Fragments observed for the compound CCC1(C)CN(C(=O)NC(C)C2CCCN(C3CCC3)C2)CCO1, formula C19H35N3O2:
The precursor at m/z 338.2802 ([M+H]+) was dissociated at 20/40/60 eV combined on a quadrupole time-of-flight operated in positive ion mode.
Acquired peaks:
high: m/z 209.165 [C12H21N2O+] 338.281 [C19H36N3O2+]
mid: m/z 98.097 [C6H12N+] 155.119 [C8H15N2O+]
low: m/z 112.113 [C7H14N+] 166.160 [C11H20N+] 167.118 [C9H15N2O+]
Collision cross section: 190.1
